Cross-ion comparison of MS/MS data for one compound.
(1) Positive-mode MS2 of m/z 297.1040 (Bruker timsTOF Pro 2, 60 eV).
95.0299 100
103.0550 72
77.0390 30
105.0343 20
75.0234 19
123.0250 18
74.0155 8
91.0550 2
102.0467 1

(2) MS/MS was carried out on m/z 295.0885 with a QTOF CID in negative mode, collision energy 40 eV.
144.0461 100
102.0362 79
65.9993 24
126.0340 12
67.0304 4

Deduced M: 296.0967 from 297.1040 as [M+H]+, 296.0958 from 295.0885 as [M-H]-.
formula: C17H13FN2O2
fragments: from the [M+H]+ precursor, 123.0250 C7H4FO+, 95.0299 C6H4F+, 77.0390 C6H5+, 75.0234 C6H3+, 74.0155 C6H2+
smiles: O=C(NCc1ncc(-c2ccccc2)o1)c1cccc(F)c1
name: 3-fluoro-N-[(5-phenyl-1,3-oxazol-2-yl)methyl]benzamide
